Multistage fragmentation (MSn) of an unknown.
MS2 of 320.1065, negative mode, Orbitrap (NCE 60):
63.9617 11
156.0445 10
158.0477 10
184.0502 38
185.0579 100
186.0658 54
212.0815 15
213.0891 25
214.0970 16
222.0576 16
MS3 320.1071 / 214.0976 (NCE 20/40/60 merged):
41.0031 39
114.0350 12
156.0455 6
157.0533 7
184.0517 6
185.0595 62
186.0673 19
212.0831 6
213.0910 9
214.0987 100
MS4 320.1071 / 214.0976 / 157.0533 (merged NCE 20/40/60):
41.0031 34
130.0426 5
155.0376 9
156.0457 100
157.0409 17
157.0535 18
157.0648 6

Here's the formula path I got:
C15H18N3O3S-, minus C3H6O2S gives C12H12N3O-
1. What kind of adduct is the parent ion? [M-H]-
2. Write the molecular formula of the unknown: C15H19N3O3S
3. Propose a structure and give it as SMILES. CCCS(=O)(=O)Nc1cccc(-c2ccc(OCC)nn2)c1
